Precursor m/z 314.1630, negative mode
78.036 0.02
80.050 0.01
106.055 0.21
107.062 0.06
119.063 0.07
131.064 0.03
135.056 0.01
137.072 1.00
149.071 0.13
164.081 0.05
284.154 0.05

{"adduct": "[M-H]-", "formula": "C16H21N5O2", "fragments": "284.154 C15H18N5O-, 137.072 C7H9N2O-, 119.063 C7H7N2-, 107.062 C6H7N2-, 106.055 C6H6N2-", "groups": "amide, pyridine, pyrazole", "smiles": "CN(C)c1ccncc1C(=O)NCC1CCOC1c1cn[nH]c1", "instrument": "Bruker timsTOF Pro 2", "collision_energy": "20/40/60 eV combined", "ccs": "173.6"}
